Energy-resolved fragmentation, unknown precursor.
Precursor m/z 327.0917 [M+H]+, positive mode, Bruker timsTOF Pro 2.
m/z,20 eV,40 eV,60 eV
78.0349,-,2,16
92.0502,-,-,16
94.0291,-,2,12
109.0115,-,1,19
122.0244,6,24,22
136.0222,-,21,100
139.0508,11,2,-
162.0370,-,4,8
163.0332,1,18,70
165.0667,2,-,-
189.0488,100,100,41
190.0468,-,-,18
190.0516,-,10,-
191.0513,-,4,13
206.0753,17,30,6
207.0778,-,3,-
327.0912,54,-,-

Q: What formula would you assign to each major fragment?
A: 206.0753 C10H12N3S+, 189.0488 C10H9N2S+, 163.0332 C8H7N2S+, 139.0508 C6H7N2O2+, 122.0244 C6H4NO2+, 94.0291 C5H4NO+, 78.0349 C5H4N+
Q: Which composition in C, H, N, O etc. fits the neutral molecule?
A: C16H14N4O2S
Q: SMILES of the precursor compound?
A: CC(NC(=O)c1ccncc1O)c1nc(-c2cccnc2)cs1
Q: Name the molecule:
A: 3-hydroxy-N-{1-[4-(pyridin-3-yl)-1,3-thiazol-2-yl]ethyl}pyridine-4-carboxamide
